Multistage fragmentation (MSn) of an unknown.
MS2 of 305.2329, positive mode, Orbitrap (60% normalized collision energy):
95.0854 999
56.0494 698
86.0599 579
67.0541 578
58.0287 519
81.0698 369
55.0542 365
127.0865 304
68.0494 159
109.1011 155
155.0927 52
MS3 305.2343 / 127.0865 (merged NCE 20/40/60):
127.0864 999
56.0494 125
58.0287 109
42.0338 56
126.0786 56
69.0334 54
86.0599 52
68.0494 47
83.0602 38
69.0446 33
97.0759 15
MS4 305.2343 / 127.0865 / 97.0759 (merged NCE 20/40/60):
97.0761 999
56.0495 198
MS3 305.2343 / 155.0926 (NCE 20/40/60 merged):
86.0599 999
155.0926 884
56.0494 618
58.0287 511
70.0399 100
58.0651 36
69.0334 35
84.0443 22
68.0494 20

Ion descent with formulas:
C17H29N4O+, minus C11H18 gives C6H11N4O+
- Which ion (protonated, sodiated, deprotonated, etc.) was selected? [M+H]+
- What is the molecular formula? C17H28N4O
- Annotated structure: c1cn(C2COCC2NC2CCC3(CCCCC3)CC2)nn1
